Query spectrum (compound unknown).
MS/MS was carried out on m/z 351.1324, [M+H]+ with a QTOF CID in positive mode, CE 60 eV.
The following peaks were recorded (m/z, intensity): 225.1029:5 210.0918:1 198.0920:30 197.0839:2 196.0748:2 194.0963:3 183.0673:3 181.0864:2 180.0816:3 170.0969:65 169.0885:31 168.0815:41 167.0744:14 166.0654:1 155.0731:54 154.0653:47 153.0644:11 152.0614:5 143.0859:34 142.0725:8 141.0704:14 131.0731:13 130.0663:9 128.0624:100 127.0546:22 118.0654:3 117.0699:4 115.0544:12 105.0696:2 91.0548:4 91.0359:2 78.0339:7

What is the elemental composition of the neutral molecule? C18H17F3N2O2. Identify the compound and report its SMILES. c1(C)ccc(-c2cncc(C(=O)N3CCC(O)(C(F)(F)F)C3)c2)cc1.
